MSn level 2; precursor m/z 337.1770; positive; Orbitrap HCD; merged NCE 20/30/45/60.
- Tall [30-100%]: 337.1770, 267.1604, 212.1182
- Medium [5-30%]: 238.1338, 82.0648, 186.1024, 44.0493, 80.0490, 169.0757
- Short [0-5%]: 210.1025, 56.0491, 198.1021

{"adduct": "[M+H]+", "formula": "C18H20N6O", "groups": "tertiary amine; aniline nitrogen; benzene ring; piperazine", "smiles": "Cc1ccccc1-c1ccc(N2CCN(Cc3nnco3)CC2)nn1"}
